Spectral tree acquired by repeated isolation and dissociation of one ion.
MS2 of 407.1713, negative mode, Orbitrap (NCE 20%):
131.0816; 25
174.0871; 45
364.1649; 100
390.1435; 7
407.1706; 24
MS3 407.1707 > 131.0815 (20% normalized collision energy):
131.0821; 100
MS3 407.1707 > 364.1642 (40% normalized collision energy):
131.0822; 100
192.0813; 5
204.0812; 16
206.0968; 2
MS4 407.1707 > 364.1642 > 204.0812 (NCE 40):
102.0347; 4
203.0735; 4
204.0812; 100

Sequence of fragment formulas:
C22H23N4O4- -(CHNO)-> C21H22N3O3- -(C6H12N2O3)-> C15H10N-
adduct: [M-H]-
formula: C22H24N4O4
name: EiM08-07336
smiles: NC(=O)NCCCC(NC(=O)Cn1c(-c2ccccc2)cc2ccccc21)C(=O)O
